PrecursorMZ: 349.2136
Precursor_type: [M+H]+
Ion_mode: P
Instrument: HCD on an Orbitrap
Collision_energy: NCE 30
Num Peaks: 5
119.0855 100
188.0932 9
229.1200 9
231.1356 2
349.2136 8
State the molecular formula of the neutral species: C20H24N6
Which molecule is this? 3-{4-[(2,5-dimethylphenyl)methyl]piperazin-1-yl}-6-(1H-pyrazol-1-yl)pyridazine
Best-matching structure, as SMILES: Cc1ccc(C)c(CN2CCN(c3ccc(-n4cccn4)nn3)CC2)c1
